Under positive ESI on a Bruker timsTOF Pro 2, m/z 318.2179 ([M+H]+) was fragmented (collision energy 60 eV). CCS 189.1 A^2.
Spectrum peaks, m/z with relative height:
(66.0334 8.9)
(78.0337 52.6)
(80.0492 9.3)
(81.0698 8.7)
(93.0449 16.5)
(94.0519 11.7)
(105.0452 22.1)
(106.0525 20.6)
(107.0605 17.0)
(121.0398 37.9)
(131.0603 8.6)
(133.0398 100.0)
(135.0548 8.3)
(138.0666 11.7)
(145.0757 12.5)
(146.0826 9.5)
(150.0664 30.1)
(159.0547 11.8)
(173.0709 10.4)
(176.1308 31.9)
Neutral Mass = 317.2103
Precursor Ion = C18H28N3O2+
Fragments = 176.1308 C11H16N2+; 150.0664 C7H8N3O+; 133.0398 C7H5N2O+; 121.0398 C6H5N2O+; 78.0337 C5H4N+
Formula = C18H27N3O2
Rdbe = 7
Groups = amide, pyridine, piperidine
Smiles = CC1CCCN(c2cc(C(=O)NCC3CCOCC3)ccn2)C1
